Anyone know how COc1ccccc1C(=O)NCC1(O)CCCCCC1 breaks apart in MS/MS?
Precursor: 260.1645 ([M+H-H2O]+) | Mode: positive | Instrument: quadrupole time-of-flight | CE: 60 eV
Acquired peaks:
high | 77.0388 [C6H5+] 92.0262 [C6H4O+] 135.0447 [C8H7O2+]
mid | 67.0543 [C5H7+] 79.0543 [C6H7+] 105.0338 [C7H5O+] 120.0215 [C7H4O2+]
low | 81.0703 [C6H9+]
